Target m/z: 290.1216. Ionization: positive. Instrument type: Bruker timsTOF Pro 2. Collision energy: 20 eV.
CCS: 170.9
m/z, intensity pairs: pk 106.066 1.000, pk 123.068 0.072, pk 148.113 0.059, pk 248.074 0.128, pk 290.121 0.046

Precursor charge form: [M+H]+
Composition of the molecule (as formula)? C16H19NO2S
Elucidated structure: CC(C)Nc1cccc(CS(=O)(=O)c2ccccc2)c1
